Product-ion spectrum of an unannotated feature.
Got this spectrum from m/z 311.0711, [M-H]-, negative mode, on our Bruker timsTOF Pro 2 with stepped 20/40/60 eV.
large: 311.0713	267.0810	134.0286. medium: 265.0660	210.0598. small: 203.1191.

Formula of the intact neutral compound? C13H16N2O5S
Proposed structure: O=C(O)CNC(=O)c1cccc(S(=O)(=O)NCC2CC2)c1
